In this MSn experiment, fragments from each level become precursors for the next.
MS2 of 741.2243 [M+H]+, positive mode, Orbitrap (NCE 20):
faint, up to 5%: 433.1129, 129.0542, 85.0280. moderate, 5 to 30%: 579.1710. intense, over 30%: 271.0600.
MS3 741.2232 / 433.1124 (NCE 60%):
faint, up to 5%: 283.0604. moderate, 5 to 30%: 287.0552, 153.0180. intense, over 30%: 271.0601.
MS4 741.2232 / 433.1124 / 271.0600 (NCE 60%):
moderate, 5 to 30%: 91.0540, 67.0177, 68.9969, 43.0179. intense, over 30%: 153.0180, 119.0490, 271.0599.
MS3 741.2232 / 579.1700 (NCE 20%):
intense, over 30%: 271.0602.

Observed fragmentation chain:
C33H41O19+, minus C12H20O9 gives C21H21O10+, minus C6H10O5 gives C15H11O5+
C33H41O19+, minus C6H10O5 gives C27H31O14+
Question: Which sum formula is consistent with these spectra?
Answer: C33H40O19
Question: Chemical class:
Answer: Flavonoids
Question: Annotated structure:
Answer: C1(O)C(OC2C(Oc3cc(O)c4c(=O)cc(-c5ccc(O)cc5)oc4c3)OC(COC3OC(CO)C(O)C(O)C3O)C(O)C2O)OC(C)C(O)C1O
Question: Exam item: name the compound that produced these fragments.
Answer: Apigenin-7-O-(2G-rhamnosyl)gentiobioside
